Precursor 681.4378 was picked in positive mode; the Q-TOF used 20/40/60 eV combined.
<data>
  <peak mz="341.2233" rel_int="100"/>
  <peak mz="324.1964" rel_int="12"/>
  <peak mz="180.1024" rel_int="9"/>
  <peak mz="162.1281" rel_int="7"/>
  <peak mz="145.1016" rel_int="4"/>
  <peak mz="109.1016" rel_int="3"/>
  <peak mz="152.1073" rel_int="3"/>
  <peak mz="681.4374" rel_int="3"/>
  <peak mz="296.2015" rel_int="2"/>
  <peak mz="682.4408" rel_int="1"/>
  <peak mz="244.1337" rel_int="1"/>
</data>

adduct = [2M+H]+
neutral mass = 340.2151
formula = C21H28N2O2
fragments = 341.2233 C21H29N2O2+, 324.1964 C21H26NO2+, 180.1024 C10H14NO2+, 162.1281 C11H16N+, 145.1016 C11H13+, 109.1016 C8H13+
smiles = O=C1CC(C(=O)NCC2CCc3ccccc3C2)C2CCCCC2N1
